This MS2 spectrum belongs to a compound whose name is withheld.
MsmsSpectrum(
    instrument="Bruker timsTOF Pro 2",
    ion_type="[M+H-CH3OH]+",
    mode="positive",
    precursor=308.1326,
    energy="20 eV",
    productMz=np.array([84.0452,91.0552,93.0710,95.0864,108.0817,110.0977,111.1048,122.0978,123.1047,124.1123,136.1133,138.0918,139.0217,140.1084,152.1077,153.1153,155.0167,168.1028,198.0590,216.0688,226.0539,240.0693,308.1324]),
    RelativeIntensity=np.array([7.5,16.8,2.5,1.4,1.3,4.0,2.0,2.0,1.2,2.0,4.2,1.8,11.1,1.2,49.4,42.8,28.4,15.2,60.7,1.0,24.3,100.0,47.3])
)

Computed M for [M+H-CH3OH]+: 308.1326 + 31.0189 = 339.1515
Even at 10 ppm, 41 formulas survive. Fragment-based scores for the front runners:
C14H26FNO5S -0.1 ppm, 58%
C17H25NO4S +3.3 ppm, 89%
C12H26ClN5O2S +5.8 ppm, 71%
C11H26N5O3PS +6.3 ppm, 62%
Taking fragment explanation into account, C17H25NO4S ranks highest (+3.3 ppm; RDBE 6).
Main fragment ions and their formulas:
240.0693 C11H14NO3S+, loss of C5H8
226.0539 C10H12NO3S+, loss of C6H10
198.0590 C9H12NO2S+, loss of C7H10O
168.1028 C9H14NO2+, loss of C7H8OS
155.0167 C7H7O2S+, loss of C9H15NO
153.1153 C9H15NO+, loss of C7H7O2S
152.1077 C9H14NO+, loss of C7H8O2S
139.0217 C7H7OS+, loss of C9H15NO2
91.0552 C7H7+, loss of C9H15NO3S
Structure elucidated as c1(S(=O)(=O)N2CCOCC2C2CCCC2OC)ccccc1C; its formula is C17H25NO4S.
